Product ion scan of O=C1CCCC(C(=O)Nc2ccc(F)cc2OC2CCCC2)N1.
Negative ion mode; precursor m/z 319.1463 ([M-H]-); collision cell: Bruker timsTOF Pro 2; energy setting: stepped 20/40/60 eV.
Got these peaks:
strong (>30%): 126.036 [C6H5FNO-] 152.015 [C7H3FNO2-] 251.084 [C12H12FN2O3-] 319.147 [C17H20FN2O3-]
weak (<5%): 233.073 [C12H10FN2O2-]
